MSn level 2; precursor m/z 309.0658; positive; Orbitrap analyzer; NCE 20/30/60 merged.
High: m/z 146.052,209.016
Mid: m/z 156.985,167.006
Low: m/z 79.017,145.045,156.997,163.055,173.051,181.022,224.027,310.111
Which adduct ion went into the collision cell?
[M+H]+
What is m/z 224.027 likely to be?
C11H8ClFNO+
What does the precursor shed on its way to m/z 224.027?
CH3N5
What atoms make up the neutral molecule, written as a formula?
C12H10ClFN6O
Unsaturation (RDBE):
10
Structural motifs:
aniline nitrogen; benzene ring; furan; aryl fluoride; aryl chloride
Deduced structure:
Nc1nnnn1NCc1ccc(-c2ccc(F)c(Cl)c2)o1
